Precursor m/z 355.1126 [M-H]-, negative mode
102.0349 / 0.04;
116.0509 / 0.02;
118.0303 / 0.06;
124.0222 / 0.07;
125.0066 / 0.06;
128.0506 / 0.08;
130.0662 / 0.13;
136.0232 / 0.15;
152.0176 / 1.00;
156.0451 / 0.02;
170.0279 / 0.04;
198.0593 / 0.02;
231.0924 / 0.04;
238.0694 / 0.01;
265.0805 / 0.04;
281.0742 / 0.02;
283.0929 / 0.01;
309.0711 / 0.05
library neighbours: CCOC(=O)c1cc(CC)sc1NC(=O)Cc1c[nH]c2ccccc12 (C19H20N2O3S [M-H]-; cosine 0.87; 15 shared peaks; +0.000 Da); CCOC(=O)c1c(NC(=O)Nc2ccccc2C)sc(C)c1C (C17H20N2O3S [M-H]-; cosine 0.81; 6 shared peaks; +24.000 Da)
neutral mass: 356.1195
formula: C19H20N2O3S
precursor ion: C19H19N2O3S-
groups: ester; amide; benzene ring; indole; thiophene
smiles: c12ccccc1[nH]cc2CC(=O)Nc1sc(C)c(C)c1C(=O)OCC
instrument: Bruker timsTOF Pro 2
collision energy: 40 eV
ccs: 181.7
